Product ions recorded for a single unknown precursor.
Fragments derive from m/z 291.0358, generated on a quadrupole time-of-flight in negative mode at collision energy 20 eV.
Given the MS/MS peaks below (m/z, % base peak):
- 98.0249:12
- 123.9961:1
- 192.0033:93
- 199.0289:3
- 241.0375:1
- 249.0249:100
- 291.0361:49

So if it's [M-H]-, the molecule itself is 291.0358 + 1.0073 = 292.0431 Da.
At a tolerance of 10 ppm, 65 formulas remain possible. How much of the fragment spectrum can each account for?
C6H8F4N4O5 0.0 ppm, 100%
C11H11ClF2N2O3 +1.5 ppm, 100%
C10H11F2N2O4P +2.1 ppm, 100%
C9H7F3N4O4 +3.9 ppm, 100%
NOTE: C11H11ClF2N2O3 and C6H8F4N4O5 tie on coverage -> reporting C11H11ClF2N2O3 (+1.5 ppm, RDBE 6)
Identify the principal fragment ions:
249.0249 C9H8ClF2N2O2-, loss of ketene (C2H2O)
192.0033 C7H5ClF2NO-, loss of C4H5NO2
98.0249 C4H4NO2-, loss of C7H6ClF2NO
Which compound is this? N-[4-chloro-3-(difluoromethoxy)phenyl]-2-acetamidoacetamide, C11H11ClF2N2O3, SMILES O=C(CNC(C)=O)Nc1ccc(Cl)c(OC(F)F)c1.
